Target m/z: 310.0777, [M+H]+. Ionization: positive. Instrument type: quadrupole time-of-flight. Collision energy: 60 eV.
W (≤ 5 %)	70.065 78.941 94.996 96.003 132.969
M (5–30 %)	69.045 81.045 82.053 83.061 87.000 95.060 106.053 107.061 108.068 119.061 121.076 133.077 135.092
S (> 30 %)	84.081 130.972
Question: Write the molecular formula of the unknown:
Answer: C14H16ClN3OS
Question: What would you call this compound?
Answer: 2-(5-chlorothiophen-2-yl)-1-[2-(1H-imidazol-2-yl)piperidin-1-yl]ethan-1-one
Question: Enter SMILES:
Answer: O=C(Cc1ccc(Cl)s1)N1CCCCC1c1ncc[nH]1
